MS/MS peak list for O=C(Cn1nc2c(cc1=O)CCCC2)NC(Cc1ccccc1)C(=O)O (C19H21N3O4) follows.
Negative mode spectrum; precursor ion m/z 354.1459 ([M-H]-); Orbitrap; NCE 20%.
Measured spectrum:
118.0655 47
147.0441 137
149.0710 61
164.0705 357
175.0863 126
354.1445 999
